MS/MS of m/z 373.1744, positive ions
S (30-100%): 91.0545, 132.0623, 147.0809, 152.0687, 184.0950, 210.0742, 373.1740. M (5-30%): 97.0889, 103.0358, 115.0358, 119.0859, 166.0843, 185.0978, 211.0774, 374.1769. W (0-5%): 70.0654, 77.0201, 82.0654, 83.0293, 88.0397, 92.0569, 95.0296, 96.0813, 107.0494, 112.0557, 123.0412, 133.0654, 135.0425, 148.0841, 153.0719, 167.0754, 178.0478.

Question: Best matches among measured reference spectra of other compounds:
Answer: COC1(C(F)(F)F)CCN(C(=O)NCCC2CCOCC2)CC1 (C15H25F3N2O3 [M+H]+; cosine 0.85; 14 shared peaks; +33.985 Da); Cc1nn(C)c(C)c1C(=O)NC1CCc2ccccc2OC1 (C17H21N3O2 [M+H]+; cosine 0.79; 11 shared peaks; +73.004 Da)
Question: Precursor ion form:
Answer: [M+H]+
Question: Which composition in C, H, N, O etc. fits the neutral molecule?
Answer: C18H23F3N2O3
Question: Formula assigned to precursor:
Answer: C18H24F3N2O3+
Question: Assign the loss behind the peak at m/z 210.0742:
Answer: C10H13NO
Question: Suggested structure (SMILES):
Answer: COC1(C(F)(F)F)CCN(C(=O)NC(C)C2COc3ccccc32)CC1
Question: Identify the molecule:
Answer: N-[1-(2,3-dihydro-1-benzofuran-3-yl)ethyl]-4-methoxy-4-(trifluoromethyl)piperidine-1-carboxamide
Question: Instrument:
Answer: Bruker timsTOF Pro 2
Question: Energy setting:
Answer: stepped 20/40/60 eV
Question: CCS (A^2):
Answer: 177.8
